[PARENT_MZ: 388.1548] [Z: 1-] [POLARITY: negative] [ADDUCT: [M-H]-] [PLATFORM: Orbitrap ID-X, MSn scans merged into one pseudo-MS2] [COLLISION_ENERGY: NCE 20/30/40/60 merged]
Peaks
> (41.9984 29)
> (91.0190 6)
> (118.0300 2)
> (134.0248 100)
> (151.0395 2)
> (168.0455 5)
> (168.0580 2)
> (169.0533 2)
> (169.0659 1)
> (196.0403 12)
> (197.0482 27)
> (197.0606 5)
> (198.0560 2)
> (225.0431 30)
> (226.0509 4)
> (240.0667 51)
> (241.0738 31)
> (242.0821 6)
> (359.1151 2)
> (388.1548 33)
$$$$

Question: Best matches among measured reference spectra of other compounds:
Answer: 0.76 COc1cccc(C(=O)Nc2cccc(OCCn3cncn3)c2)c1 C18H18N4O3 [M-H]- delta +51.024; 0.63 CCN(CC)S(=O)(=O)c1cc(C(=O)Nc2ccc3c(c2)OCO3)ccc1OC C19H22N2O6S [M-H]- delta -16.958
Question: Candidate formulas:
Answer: C14H21F2N7O4 (-0.6 ppm), C14H29F2N3O3S2 (+0.6 ppm), C24H23NO4 (-1.6 ppm), C21H24FNO5 (-4.6 ppm); 49 CHNOPSFCl formulas within 5 ppm
Question: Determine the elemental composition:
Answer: C24H23NO4
Question: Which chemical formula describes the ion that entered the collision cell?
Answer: C24H22NO4-
Question: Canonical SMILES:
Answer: CCC(Oc1cccc(NC(=O)c2cccc(OC)c2)c1)C(=O)c1ccccc1
